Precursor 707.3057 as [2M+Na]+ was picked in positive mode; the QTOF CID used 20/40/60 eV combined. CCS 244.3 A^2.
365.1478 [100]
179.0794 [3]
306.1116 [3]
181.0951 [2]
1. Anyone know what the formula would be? C19H22N2O4
2. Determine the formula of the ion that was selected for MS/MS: C38H44N4NaO8+
3. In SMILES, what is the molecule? c1cccc2cc(OCC(=O)N3CCCC(O)(CC(N)=O)C3)ccc12
